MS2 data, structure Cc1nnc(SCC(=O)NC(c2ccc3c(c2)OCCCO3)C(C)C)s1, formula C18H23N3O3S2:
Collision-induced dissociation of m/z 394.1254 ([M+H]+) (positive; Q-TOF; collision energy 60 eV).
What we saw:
mz,intensity,formula
163.076,100,C10H11O2+
135.044,86,C8H7O2+
123.044,23,C7H7O2+
91.055,19,C7H7+
150.069,18,
121.029,18,C7H5O2+
117.070,14,C9H9+
107.050,13,C7H7O+
Ion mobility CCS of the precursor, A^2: 276.2
